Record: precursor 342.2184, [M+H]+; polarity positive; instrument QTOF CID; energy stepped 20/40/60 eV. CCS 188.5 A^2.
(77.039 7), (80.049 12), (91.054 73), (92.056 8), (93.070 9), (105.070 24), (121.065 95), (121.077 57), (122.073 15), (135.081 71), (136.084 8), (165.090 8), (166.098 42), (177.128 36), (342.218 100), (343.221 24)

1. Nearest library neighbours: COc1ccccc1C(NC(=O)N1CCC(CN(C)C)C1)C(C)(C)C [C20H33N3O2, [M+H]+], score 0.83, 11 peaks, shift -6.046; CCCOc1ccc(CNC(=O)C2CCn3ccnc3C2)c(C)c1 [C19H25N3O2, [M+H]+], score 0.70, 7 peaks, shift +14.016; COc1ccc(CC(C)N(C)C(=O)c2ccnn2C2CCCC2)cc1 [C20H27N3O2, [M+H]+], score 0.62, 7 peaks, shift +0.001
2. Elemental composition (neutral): C20H27N3O2
3. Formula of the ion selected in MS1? C20H28N3O2+
4. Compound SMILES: COc1ccccc1C(NC(=O)N(C)Cc1ccncc1)C(C)(C)C
